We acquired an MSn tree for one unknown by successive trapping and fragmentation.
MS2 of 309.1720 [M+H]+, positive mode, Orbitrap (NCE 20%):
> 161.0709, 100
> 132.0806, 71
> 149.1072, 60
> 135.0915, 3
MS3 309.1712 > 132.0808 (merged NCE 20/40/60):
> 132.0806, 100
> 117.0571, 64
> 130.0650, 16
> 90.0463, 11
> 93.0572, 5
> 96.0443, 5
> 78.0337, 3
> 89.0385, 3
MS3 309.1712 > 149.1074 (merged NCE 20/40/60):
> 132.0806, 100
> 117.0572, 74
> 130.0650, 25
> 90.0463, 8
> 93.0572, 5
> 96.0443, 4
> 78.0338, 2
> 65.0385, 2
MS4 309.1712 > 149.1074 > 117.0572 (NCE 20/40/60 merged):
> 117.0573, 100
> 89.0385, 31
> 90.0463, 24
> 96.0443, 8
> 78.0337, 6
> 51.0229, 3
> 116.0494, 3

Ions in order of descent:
C18H21N4O+ -(C9H11N3O)-> C9H10N+
C18H21N4O+ -(C9H8N2O)-> C9H13N2+ -(CH6N)-> C8H7N+
Formula: C18H20N4O
Structure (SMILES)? O=C(Nc1ccc2c(n1)CCC2)NC(c1ccccn1)C1CC1
